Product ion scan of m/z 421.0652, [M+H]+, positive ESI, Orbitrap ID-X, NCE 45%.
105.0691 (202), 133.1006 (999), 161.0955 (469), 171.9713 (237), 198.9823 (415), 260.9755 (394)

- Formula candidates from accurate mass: C19H18Cl2N4OS (+0.2 ppm), C14H18Cl2F4N4S (+3.3 ppm), C11H21ClF3O9P (+3.7 ppm), C21H16F3O2PS (+4.4 ppm); 156 CHNOPSFCl formulas within 5 ppm
- What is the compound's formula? C19H18Cl2N4OS
- What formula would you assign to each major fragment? 260.9755 C8H7Cl2N4S+, 161.0955 C11H13O+, 133.1006 C10H13+
- Proper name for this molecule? 2-{[4-amino-5-(2,4-dichlorophenyl)-4H-1,2,4-triazol-3-yl]sulfanyl}-1-(2,4,6-trimethylphenyl)ethanone
- Proposed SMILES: O=C(CSc1nnc(-c2ccc(Cl)cc2Cl)n1N)c1c(C)cc(C)cc1C
